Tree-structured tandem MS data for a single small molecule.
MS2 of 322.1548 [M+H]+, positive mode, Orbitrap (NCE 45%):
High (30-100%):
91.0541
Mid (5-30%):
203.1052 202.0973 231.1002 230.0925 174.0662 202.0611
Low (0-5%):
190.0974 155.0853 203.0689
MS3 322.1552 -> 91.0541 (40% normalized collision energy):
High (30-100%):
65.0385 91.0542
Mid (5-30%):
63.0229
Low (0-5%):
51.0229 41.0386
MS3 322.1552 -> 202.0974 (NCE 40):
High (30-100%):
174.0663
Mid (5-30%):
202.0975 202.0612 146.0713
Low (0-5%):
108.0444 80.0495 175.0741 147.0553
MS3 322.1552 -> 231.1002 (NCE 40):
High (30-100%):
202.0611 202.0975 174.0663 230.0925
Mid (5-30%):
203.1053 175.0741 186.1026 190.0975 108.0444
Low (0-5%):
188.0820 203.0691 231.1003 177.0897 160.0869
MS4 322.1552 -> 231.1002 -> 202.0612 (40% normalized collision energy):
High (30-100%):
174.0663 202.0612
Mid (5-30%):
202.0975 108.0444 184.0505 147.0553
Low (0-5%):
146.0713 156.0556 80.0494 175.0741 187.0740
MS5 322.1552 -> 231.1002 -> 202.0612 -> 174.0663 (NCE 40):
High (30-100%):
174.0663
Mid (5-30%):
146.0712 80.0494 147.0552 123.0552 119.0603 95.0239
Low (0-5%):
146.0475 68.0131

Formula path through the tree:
C19H20N3O2+ -(C12H13N3O2)-> C7H7+
C19H20N3O2+ -(C8H8O)-> C11H12N3O+
C19H20N3O2+ -(C7H7)-> C12H13N3O2+ -(C2H5)-> C10H8N3O2+ -(CO)-> C9H8N3O+
Molecular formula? C19H19N3O2. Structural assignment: CCn1ccnc(Nc2ccc(OCc3ccccc3)cc2)c1=O.
